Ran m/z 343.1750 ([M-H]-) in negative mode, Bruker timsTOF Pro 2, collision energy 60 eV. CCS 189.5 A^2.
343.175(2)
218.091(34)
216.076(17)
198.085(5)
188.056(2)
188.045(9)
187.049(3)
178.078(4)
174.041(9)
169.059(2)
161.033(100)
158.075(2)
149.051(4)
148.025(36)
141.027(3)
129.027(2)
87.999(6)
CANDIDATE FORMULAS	C16H23F3N4O (-0.3 ppm), C21H28O2S (+3.7 ppm), C11H26F2N6O2S (+4.9 ppm); 45 CHNOPSFCl formulas within 10 ppm
FORMULA	C16H23F3N4O
FRAGMENTS	218.091 C9H11F3N3-; 216.076 C9H9F3N3-; 198.085 C9H10F2N3-; 188.045 C7H5F3N3-; 178.078 C9H9FN3-; 174.041 C7H5F3N2-; 161.033 C6H4F3N2-; 148.025 C5H3F3N2-
GROUPS	urea, piperidine, imidazole, trifluoromethyl
SMILES	CN(C(=O)N1CCCC(c2ncc(C(F)(F)F)[nH]2)C1)C1CCCC1
